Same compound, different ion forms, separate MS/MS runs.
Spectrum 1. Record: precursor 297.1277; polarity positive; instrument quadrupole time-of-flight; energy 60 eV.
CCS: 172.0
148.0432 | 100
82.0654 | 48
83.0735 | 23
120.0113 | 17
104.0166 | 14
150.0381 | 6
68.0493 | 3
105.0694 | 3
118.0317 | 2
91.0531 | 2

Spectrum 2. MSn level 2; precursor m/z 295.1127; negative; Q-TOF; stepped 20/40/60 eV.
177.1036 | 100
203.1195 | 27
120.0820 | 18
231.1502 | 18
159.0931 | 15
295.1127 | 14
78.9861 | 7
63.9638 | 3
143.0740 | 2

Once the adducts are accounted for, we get 296.1204 from 297.1277 as [M+H]+; 296.1200 from 295.1127 as [M-H]-.
Q: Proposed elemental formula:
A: C14H20N2O3S
Q: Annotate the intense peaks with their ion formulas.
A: from the [M-H]- precursor, 231.1502 C14H19N2O-; 203.1195 C12H15N2O-; 177.1036 C10H13N2O-; 159.0931 C10H11N2-; 120.0820 C8H10N-
Q: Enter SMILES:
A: Cc1cccc(C)c1NC(=O)CN1CCS(=O)(=O)CC1
